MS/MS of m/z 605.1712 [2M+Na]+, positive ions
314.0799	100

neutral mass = 291.0907
formula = C15H14FNO4
fragments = 314.0799 C15H14FNNaO4+
instrument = Bruker timsTOF Pro 2
collision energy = 40 eV
ccs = 223.6
